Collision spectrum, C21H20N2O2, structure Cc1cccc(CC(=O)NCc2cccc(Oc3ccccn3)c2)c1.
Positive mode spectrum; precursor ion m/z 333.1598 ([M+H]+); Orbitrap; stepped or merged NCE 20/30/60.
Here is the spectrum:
strong (>30%): 183.068 [C12H9NO+] 184.075 [C12H10NO+] 333.159 [C21H21N2O2+]
medium (5-30%): 201.102 [C12H13N2O+]
weak (<5%): 105.069 [C8H9+] 129.069 156.080 [C11H10N+] 172.075 [C11H10NO+]
